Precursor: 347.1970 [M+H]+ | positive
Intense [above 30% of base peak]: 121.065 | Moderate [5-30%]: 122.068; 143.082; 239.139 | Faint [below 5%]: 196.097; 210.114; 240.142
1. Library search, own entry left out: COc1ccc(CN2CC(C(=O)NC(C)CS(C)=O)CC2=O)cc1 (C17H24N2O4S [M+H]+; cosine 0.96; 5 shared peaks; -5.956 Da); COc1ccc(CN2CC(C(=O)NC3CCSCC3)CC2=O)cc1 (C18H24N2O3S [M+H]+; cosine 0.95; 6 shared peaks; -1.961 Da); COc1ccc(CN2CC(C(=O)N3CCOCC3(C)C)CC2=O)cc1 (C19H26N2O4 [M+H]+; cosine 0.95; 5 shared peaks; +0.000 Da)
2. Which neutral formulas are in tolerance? C19H26N2O4 (+1.3 ppm), C20H22N6 (-2.5 ppm), C9H25ClF2N10 (-6.6 ppm); 39 CHNOPSFCl formulas within 10 ppm
3. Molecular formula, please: C19H26N2O4
4. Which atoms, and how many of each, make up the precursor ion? C19H27N2O4+
5. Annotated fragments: 239.139 C12H19N2O3+; 143.082 C6H11N2O2+; 121.065 C8H9O+
6. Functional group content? amide, lactam, methoxy, benzene ring
7. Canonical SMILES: c1cc(CN2CC(C(=O)NCCC3CCCO3)CC2=O)ccc1OC
8. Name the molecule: 1-[(4-methoxyphenyl)methyl]-5-oxo-N-[2-(oxolan-2-yl)ethyl]pyrrolidine-3-carboxamide
9. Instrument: Bruker timsTOF Pro 2
10. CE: 20 eV
11. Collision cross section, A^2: 181.3
